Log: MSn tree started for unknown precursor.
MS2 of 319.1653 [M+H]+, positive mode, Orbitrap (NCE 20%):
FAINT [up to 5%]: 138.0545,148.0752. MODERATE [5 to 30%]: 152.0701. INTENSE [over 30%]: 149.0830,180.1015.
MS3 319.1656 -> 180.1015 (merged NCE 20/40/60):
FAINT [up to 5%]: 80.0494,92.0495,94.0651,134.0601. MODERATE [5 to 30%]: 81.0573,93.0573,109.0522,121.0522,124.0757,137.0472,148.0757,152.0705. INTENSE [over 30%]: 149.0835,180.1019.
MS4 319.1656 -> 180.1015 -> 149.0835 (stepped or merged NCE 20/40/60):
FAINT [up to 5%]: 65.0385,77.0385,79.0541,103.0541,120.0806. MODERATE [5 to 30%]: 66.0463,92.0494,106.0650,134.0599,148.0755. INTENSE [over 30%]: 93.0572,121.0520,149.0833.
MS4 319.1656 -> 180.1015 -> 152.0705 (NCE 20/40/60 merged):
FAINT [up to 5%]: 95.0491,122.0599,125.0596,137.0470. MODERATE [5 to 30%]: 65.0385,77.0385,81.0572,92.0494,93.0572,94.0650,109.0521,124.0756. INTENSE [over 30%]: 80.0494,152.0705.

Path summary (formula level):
C17H23N2O4+ -(C7H9NO2)-> C10H14NO2+ -(CH3O)-> C9H11NO+
C17H23N2O4+ -(C7H9NO2)-> C10H14NO2+ -(C2H4)-> C8H10NO2+
- Molecular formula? C17H22N2O4
- To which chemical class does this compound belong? Phenol ethers / Aminophenyl ethers
- SMILES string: COc1cc(N)ccc1OCCCOc1ccc(N)cc1OC
